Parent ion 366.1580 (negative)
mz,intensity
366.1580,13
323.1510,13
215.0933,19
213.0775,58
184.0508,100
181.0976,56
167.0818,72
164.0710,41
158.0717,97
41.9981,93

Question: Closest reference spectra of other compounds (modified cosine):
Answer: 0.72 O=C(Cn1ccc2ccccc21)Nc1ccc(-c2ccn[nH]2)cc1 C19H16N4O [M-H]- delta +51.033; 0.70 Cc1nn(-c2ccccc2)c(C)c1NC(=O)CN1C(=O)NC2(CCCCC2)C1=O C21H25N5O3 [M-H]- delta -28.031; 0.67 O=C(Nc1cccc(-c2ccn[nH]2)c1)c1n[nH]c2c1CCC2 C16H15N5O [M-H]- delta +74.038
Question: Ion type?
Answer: [M-H]-
Question: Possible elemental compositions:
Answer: C19H21N5O3 (+2.3 ppm), C15H29NO7S (-3.3 ppm), C11H25N7O5S (+4.1 ppm); 29 CHNOPSFCl formulas within 5 ppm
Question: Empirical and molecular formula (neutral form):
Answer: C19H21N5O3
Question: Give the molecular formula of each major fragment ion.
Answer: 184.0508 C10H6N3O-, 158.0717 C9H8N3-, 41.9981 CNO-
Question: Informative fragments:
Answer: 41.9981 = cyanate
Question: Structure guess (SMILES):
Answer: O=C(CN1C(=O)NC2(CCCCC2)C1=O)Nc1cccc(-c2cn[nH]c2)c1
Question: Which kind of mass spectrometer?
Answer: Orbitrap ID-X
Question: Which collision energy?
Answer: 45% (normalized)
